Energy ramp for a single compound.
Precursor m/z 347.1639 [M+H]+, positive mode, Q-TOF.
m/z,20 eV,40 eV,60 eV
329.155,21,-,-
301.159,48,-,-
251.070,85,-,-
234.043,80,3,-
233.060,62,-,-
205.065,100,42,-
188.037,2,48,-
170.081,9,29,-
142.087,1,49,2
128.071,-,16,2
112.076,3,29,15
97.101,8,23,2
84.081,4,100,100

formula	C15H26N2O5S
smiles	CC1CCC(NS(=O)(=O)CC(=O)N2CCCCC2C(=O)O)CC1
